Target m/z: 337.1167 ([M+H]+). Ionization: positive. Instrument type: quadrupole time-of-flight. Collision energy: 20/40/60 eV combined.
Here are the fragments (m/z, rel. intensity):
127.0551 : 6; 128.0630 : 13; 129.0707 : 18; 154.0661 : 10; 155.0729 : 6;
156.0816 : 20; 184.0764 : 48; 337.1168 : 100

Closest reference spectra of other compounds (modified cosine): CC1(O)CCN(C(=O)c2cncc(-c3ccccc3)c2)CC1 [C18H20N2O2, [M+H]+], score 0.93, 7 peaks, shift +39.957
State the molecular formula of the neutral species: C17H15F3N2O2
SMILES: n1cc(C(=O)N2CCC(O)(C(F)(F)F)C2)cc(-c2ccccc2)c1
